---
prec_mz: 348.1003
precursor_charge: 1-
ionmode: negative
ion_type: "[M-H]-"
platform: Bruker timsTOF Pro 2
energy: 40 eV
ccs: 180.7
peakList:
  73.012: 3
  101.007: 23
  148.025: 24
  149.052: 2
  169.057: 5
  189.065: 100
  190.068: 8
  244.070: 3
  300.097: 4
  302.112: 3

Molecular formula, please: C14H18F3N3O2S
Can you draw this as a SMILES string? O=C(NCC1CCc2nc(C(F)(F)F)cn2C1)C1(O)CCSC1
